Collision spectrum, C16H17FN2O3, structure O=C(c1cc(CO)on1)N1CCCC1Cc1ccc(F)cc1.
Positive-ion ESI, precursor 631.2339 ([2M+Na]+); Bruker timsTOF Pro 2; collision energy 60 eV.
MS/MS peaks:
big peaks	206.0956
mid-size peaks	82.0644, 109.0448, 135.0597, 163.0557, 178.1010
small peaks	96.0434, 110.0573, 121.0638, 123.0201, 123.0234, 137.0401, 163.0884, 163.0909
CCS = 242.9
